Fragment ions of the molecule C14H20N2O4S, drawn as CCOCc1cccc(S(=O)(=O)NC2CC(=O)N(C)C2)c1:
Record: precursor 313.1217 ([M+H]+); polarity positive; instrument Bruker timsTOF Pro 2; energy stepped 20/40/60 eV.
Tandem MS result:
# S (> 30 %)
91.0554 [C7H7+] 155.0170 [C7H7O2S+] 225.0703 [C10H13N2O2S+] 267.0805 [C12H15N2O3S+] 313.1228 [C14H21N2O4S+]
# M (5–30 %)
69.0464 [C3H5N2+] 84.0456 [C4H6NO+] 89.0396 [C7H5+] 96.0456 [C5H6NO+] 98.0610 [C5H8NO+] 111.0565 [C5H7N2O+]
# W (≤ 5 %)
107.0501 [C7H7O+]
